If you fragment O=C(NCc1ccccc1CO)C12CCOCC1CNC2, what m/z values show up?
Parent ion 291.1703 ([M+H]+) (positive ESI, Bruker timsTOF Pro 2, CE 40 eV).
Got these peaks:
m/z 77.039;27 "C6H5+" / 79.055;8 "C6H7+" / 82.066;17 "C5H8N+" / 91.054;36 "C7H7+" / 93.070;91 "C7H9+" / 94.066;6 "C6H8N+" / 96.081;7 "C6H10N+" / 97.065;35 "C6H9O+" / 105.071;51 "C8H9+" / 106.065;8 "C7H8N+" / 108.081;14 "C7H10N+" / 118.065;18 "C8H8N+" / 120.081;19 "C8H10N+" / 121.065;31 "C8H9O+" / 125.061;6 "C7H9O2+" / 126.092;100 "C7H12NO+" / 132.082;27 "C9H10N+" / 153.103;10 "C8H13N2O+" / 154.087;16 "C8H12NO2+" / 244.134;10 "C15H18NO2+"
